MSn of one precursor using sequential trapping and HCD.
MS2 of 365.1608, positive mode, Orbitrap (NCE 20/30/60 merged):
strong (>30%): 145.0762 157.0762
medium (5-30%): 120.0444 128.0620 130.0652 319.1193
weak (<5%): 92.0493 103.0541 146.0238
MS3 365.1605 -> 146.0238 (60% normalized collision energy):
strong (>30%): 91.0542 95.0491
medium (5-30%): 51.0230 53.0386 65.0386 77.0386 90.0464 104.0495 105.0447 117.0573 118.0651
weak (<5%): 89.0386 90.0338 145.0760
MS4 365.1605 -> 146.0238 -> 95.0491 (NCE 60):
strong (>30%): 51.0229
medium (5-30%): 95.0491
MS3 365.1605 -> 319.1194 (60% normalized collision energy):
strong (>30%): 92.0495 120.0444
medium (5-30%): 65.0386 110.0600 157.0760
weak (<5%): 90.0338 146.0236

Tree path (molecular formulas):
C20H21N4O3+ -(C12H17N3O)-> C8H4NO2+
C20H21N4O3+ -(C2H6O)-> C18H15N4O2+
{"adduct": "[M+H]+", "formula": "C20H20N4O3", "smiles": "CCOC(=O)c1ccc(NC(=O)NCc2ccc(-n3cccn3)cc2)cc1"}
